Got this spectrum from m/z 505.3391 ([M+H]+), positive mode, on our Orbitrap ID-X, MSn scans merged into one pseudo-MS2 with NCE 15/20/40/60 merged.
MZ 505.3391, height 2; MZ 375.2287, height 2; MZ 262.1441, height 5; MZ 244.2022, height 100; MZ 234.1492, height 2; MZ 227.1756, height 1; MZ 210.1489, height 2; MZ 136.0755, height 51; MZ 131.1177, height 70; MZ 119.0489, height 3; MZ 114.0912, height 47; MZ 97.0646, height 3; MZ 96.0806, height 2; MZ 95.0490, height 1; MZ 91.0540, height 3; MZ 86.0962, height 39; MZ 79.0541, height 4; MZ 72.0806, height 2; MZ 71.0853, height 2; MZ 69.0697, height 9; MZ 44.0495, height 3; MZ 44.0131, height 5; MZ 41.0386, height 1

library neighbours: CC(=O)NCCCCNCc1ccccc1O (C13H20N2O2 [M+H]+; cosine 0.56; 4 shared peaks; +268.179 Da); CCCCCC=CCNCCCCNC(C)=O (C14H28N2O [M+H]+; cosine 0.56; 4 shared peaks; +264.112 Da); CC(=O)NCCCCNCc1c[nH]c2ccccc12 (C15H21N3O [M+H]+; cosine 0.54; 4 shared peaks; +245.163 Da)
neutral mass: 504.3312
formula: C27H44N4O5
fragments: 262.1441 C15H20NO3+, 244.2022 C12H26N3O2+, 136.0755 C8H10NO+, 131.1177 C6H15N2O+, 114.0912 C6H12NO+, 86.0962 C5H12N+, 69.0697 C5H9+, 44.0131 CH2NO+
diagnostic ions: 136.0755 = tyrosine immonium; 86.0962 = leucine/isoleucine immonium
name: dihexa
smiles: CCCCCC(=O)NC(Cc1ccc(O)cc1)C(=O)NC(C(=O)NCCCCCC(N)=O)C(C)CC
